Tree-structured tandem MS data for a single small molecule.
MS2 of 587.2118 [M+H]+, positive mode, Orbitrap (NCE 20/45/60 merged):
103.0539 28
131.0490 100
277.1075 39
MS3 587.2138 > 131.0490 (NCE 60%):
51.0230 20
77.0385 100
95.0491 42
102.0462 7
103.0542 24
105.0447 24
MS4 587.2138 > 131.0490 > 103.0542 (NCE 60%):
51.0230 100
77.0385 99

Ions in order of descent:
C30H35O12+ -(C21H28O11)-> C9H7O+ -(CO)-> C8H7+
Composition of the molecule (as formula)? C30H34O12. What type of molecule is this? Cinnamic acid esters. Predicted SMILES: CC1OC(OCC2OC(OC(=O)C=Cc3ccccc3)C(O)C(O)C2O)C(O)C(OC(=O)C=Cc2ccccc2)C1O.
